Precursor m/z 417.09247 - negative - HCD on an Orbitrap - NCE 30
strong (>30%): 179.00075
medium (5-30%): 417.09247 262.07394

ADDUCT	[M-H]-
NEUTRAL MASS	418.1008
CANDIDATE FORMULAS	C19H17F2N4O3P (-2.1 ppm), C20H17ClF2N4O2 (-2.5 ppm), C11H20ClFN6O8 (-4.2 ppm), C10H20F2N8O4S2 (-4.7 ppm), C13H23ClF4O8 (-4.8 ppm); 132 CHNOPSFCl formulas within 5 ppm
FORMULA	C20H17ClF2N4O2
GROUPS	urea, benzene ring, piperidine, pyrimidine, aryl fluoride, aryl chloride
SMILES	O=C(Nc1ccc(F)cc1F)N1CCC(n2cnc3cc(Cl)ccc3c2=O)CC1
NAME	4-(7-CHLORO-4-OXO-3,4-DIHYDROQUINAZOLIN-3-YL)-N-(2,4-DIFLUOROPHENYL)PIPERIDINE-1-CARBOXAMIDE
